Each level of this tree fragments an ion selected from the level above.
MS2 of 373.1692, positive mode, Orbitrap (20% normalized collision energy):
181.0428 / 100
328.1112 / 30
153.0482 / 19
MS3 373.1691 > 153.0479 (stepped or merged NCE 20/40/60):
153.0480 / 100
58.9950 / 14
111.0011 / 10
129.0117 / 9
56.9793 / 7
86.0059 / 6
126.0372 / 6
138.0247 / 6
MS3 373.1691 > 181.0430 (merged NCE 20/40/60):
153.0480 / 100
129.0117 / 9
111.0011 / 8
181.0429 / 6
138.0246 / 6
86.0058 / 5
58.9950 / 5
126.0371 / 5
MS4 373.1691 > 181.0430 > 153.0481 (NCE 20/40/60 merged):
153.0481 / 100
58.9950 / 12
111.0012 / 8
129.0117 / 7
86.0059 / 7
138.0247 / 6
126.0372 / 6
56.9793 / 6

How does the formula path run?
C19H25N4O2S+ -(C12H16N2O2)-> C7H9N2S+
C19H25N4O2S+ -(C11H16N2O)-> C8H9N2OS+ -(CO)-> C7H9N2S+
{"adduct": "[M+H]+", "formula": "C19H24N4O2S", "smiles": "C1(C(=O)NC(Cc2ccccc2)C(=O)N(C)C)CCCN1c1nccs1"}
